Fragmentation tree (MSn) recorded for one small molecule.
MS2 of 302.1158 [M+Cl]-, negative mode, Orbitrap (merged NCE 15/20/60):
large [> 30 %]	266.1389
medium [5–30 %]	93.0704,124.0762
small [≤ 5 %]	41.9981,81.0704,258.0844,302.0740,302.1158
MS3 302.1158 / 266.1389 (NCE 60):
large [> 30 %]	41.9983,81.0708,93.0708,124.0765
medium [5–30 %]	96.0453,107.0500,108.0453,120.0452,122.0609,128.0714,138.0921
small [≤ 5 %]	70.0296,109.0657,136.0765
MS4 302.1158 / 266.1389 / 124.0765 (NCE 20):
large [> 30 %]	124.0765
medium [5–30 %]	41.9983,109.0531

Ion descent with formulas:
C14H21ClNO4-, minus ClH gives C14H20NO4-, minus C7H10O3 gives C7H10NO-
So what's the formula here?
C14H21NO4
Assigned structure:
O=C(O)C1CCCN(C(=O)C2CC23CCOCC3)C1
